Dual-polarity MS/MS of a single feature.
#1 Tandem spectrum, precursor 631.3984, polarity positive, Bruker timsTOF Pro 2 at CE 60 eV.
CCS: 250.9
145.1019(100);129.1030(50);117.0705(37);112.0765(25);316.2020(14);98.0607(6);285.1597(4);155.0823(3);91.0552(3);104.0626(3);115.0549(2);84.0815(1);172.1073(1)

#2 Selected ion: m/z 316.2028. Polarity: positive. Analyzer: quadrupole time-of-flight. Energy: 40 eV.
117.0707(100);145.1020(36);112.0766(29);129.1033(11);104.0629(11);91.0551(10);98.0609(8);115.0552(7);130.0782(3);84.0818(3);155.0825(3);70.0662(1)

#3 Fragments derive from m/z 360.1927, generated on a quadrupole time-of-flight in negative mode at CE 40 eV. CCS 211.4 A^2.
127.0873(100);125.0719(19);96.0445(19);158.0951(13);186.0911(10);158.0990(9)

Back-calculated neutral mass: 315.1956 from 631.3984 as [2M+H]+, 315.1955 from 316.2028 as [M+H]+, 315.1945 from 360.1927 as [M+HCOO]-.
- Write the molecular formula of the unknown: C18H25N3O2
- Formula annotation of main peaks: from the [2M+H]+ precursor, 316.2020 C18H26N3O2+, 145.1019 C11H13+, 129.1030 C6H13N2O+, 117.0705 C9H9+, 112.0765 C6H10NO+
- Give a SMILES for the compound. CN1CC(NC(=O)NCc2ccc(C3CCC3)cc2)CCC1=O
